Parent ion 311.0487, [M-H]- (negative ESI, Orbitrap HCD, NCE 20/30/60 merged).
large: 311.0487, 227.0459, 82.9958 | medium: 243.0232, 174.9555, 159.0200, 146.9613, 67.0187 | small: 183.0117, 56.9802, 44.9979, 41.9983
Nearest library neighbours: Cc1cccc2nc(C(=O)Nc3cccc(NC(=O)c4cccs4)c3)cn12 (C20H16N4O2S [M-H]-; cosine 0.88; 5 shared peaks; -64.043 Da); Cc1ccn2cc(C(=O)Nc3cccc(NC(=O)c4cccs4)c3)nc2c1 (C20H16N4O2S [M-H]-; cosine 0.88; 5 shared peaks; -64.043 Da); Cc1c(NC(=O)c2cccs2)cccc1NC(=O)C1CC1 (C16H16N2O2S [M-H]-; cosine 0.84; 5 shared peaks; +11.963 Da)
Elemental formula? C16H12N2O3S
MS2 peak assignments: 227.0459 C12H7N2O3-, 82.9958 C4H3S-, 67.0187 C4H3O-
Resolved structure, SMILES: O=C(Nc1ccc(NC(=O)c2cccs2)cc1)c1ccco1
